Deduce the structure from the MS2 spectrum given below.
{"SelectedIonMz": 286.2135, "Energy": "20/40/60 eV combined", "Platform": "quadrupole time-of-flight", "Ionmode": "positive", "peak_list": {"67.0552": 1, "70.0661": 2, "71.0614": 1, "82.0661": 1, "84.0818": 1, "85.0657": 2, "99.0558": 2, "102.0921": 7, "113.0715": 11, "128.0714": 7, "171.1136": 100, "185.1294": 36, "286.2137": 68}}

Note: [M+H]+ assumed; M = 286.2135 - 1.0073 = 285.2062 Da.
There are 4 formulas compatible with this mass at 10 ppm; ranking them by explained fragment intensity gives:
C14H27N3O3 +3.4 ppm, 99%
C9H25F2N7O -9.3 ppm, 4%
C12H24FN7 -5.3 ppm, 3%
Evidence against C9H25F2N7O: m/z 171.1136 is matched only by C8H15N2O2+ from C14H27N3O3.
Consensus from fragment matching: C14H27N3O3 (+3.4 ppm error, RDBE 3).
Annotated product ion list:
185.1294 C9H17N2O2+, loss of C5H11NO
171.1136 C8H15N2O2+, loss of C6H13NO
128.0714 C6H10NO2+, loss of C8H18N2O
113.0715 C5H9N2O+, loss of C9H19NO2
102.0921 C5H12NO+, loss of C9H16N2O2
Which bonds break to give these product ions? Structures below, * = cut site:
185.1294 *C(=O)NCCN1CCOCC1(C)C
171.1136 *CCNC(=O)N1CCC(CO)C1
128.0714 *C(=O)N1CCC(CO)C1
113.0715 *NC(=O)N1CCC(*)C1
We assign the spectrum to N-[2-(3,3-dimethylmorpholin-4-yl)ethyl]-3-(hydroxymethyl)pyrrolidine-1-carboxamide, formula C14H27N3O3, SMILES CC1(C)COCCN1CCNC(=O)N1CCC(CO)C1.
